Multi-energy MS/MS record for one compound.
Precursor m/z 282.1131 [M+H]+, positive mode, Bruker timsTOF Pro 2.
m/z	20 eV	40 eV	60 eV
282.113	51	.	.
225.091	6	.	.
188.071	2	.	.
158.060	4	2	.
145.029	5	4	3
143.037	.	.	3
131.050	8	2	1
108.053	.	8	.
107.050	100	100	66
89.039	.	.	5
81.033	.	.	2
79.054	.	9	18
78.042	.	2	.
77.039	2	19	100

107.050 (C7H7O+) rules the low-energy spectrum, and 77.039 (C6H5+) rules the high-energy one.
Question: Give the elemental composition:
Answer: C17H15NO3
Question: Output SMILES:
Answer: CN(Cc1cccc(O)c1)C(=O)c1cc2ccccc2o1
